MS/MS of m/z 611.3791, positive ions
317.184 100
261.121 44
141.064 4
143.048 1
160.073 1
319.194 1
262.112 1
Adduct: [2M+Na]+
Neutral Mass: 294.1943
Formula: C16H26N2O3
Fragments: 317.184 C16H26N2NaO3+, 261.121 C12H18N2NaO3+, 141.064 C4H10N2NaO2+
Smiles: Cc1ccc(CNC(=O)NCCCO)c(OC(C)(C)C)c1
Name: 1-{[2-(tert-butoxy)-4-methylphenyl]methyl}-3-(3-hydroxypropyl)urea
Instrument: Bruker timsTOF Pro 2
Collision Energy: 40 eV
Ccs: 251.0
